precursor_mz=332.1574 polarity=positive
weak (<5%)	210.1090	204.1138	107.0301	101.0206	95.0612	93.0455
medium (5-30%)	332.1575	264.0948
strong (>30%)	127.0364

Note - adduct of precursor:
[M+H]+
Give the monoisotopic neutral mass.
331.1496
Molecular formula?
C18H19F2N3O
Identify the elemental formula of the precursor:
C18H20F2N3O+
Give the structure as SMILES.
Cc1cnc(C(=O)N(Cc2c(F)cccc2F)C2CCCC2)cn1
Name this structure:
N-cyclopentyl-N-[(2,6-difluorophenyl)methyl]-5-methylpyrazine-2-carboxamide
Which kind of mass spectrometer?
Bruker timsTOF Pro 2
CE:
stepped 20/40/60 eV
Collision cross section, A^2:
171.0
